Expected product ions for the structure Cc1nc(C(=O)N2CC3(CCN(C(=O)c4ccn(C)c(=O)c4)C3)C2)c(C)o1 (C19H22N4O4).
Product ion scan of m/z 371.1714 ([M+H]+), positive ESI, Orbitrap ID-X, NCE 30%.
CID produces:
s (> 30 %) at m/z 136.0390 [C7H6NO2+], 142.0495, 231.1128 [C13H15N2O2+].
m (5–30 %) at m/z 96.0803 [C6H10N+], 124.0389 [C6H6NO2+], 153.0654 [C7H9N2O2+], 189.0656 [C10H9N2O2+], 219.1128 [C12H15N2O2+], 371.1713 [C19H23N4O4+].
w (≤ 5 %) at m/z 137.0704 [C7H9N2O+], 165.0652 [C8H9N2O2+], 177.0660 [C9H9N2O2+], 203.1176 [C12H15N2O+], 207.1127 [C11H15N2O2+], 216.0892 [C12H12N2O2+], 249.1241, 329.1620 [C17H21N4O3+].
